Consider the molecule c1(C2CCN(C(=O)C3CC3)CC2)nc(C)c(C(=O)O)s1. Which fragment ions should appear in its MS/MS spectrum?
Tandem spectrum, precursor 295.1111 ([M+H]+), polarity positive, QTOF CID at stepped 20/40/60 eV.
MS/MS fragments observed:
295.111 | 55% [C14H19N2O3S+]
277.101 | 5% [C14H17N2O2S+]
253.065 | 2% [C11H13N2O3S+]
227.085 | 100% [C10H15N2O2S+]
225.070 | 6% [C10H13N2O2S+]
210.059 | 19% [C10H12NO2S+]
209.074 | 3% [C10H13N2OS+]
195.035 | 3% [C9H9NO2S+]
194.027 | 3% [C9H8NO2S+]
184.042 | 2% [C8H10NO2S+]
182.027 | 2% [C8H8NO2S+]
181.019 | 2% [C8H7NO2S+]
144.011 | 6% [C5H6NO2S+]
140.053 | 4% [C7H10NS+]
138.037 | 2% [C7H8NS+]
95.073 | 2% [C6H9N+]
94.065 | 2% [C6H8N+]
82.066 | 6% [C5H8N+]
69.034 | 6% [C4H5O+]
